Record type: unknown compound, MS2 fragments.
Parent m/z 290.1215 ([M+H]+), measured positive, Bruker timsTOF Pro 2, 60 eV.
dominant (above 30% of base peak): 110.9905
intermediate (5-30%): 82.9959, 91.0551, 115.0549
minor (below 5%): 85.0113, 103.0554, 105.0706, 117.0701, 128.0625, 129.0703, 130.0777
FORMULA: C16H19NO2S
SMILES: CC(CO)(CNC(=O)c1ccsc1)Cc1ccccc1
NAME: N-(2-benzyl-3-hydroxy-2-methylpropyl)thiophene-3-carboxamide
